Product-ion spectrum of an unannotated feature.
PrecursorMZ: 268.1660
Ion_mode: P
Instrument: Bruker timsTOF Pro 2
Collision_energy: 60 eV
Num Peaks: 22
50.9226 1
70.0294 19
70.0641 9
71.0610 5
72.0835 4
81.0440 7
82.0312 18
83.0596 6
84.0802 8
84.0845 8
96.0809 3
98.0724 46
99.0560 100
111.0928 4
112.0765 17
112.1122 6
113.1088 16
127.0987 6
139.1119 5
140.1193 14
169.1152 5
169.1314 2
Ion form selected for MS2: [M+H]+
What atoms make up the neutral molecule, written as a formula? C13H21N3O3
Which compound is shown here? 5-tert-butyl-3-[2-oxo-1-(propan-2-yl)pyrrolidin-3-yl]-2,3-dihydro-1,3,4-oxadiazol-2-one
Proposed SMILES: CC(C)N1CCC(n2nc(C(C)(C)C)oc2=O)C1=O
